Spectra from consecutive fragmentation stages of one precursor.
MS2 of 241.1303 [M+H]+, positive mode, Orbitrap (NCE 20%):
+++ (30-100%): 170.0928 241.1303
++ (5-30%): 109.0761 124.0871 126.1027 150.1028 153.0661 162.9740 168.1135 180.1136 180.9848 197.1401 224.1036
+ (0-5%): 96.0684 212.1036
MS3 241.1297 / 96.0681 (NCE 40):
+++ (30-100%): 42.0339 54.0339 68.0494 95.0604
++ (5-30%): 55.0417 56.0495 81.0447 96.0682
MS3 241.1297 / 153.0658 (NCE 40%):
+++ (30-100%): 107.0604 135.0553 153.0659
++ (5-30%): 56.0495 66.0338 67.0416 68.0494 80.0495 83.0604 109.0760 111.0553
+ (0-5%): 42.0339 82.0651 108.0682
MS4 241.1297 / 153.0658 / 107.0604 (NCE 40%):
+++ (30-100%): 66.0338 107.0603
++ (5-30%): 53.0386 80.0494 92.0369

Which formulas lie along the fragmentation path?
C10H17N4O3+, minus C5H9N2O3 gives C5H8N2+
C10H17N4O3+, minus C3H8N2O gives C7H9N2O2+, minus CH2O2 gives C6H7N2+
From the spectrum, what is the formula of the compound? C10H16N4O3
Natural-product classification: Amino acids and Peptides; Small peptides
Please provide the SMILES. Cn1cncc1CC(NC(=O)CCN)C(=O)O
Name: Anserine
